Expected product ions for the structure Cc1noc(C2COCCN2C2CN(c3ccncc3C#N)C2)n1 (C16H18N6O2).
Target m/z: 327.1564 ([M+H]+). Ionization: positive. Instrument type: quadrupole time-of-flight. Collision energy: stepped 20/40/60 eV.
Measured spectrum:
faint	160.0876, 146.0720, 84.0453
moderate	327.1576, 201.0780, 158.0721, 153.0666, 152.0589, 138.0557, 124.0765, 105.0454, 82.0298
intense	286.1306, 167.0824, 132.0564, 111.0686
Ion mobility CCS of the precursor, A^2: 180.4
